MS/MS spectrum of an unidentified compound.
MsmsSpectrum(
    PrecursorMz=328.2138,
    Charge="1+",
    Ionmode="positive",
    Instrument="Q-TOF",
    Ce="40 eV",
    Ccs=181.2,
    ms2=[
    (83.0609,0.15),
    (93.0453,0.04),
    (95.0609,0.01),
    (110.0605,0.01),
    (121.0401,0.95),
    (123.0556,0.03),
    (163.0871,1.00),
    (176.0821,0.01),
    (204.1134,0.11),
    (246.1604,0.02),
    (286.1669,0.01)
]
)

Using [M+H]+, the arithmetic 328.2138 - 1.0073 gives 327.2065 Da for M.
Of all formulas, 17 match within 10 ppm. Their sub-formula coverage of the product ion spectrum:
C15H26FN5O2 -1.6 ppm, 94%
C18H25N5O +1.9 ppm, 100%
C16H30N3O2P -3.2 ppm, 94%
C15H29N5OS -8.4 ppm, 93%
Formula C18H25N5O matches the most product ion signal (+1.9 ppm, 9 rings plus double bonds).
Fragment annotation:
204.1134 C11H14N3O+, loss of C7H12N2
163.0871 C9H11N2O+, loss of C9H15N3
121.0401 C6H5N2O+, loss of C12H21N3
93.0453 C5H5N2+, loss of C13H21N3O
83.0609 C4H7N2+, loss of C14H19N3O
Give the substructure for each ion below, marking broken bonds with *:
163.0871 *C(=O)c1ccc(NC(C)C)nc1
121.0401 *Nc1ccc(C(*)=O)cn1
83.0609 *c1ccnn1C
Confirmed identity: 5-[2-(1-methyl-1H-pyrazol-5-yl)piperidine-1-carbonyl]-N-(propan-2-yl)pyridin-2-amine, C18H25N5O, CC(C)Nc1ccc(C(=O)N2CCCCC2c2ccnn2C)cn1
A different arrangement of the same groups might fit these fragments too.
